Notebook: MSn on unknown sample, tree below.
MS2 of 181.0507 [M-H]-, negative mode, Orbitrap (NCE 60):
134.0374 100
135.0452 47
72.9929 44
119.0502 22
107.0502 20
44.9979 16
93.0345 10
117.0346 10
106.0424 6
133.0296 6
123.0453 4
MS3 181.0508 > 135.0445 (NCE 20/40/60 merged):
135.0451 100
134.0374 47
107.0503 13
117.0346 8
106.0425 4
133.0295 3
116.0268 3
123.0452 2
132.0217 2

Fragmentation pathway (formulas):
C9H9O4- -(CH2O2)-> C8H7O2-
Deduce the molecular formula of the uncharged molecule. C9H10O4. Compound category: Phenylpropanoids and polyketides / Phenylpropanoic acids. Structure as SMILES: Oc1ccc(CC(O)C(=O)O)cc1. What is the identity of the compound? (+-)-3-(4-Hydroxyphenyl)lactic acid.
